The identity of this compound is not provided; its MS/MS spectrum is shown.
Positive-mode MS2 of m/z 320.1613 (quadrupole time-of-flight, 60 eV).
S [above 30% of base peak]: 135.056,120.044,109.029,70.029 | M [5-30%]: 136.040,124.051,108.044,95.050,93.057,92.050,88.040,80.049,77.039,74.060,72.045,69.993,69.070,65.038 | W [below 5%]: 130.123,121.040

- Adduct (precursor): [M+H]+
- From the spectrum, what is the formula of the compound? C16H21N3O4
- Detected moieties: urea; morpholine; furan
- Structure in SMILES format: N(C(=O)N1CCOC(CCC)C1)c1cc(-c2ccoc2C)on1
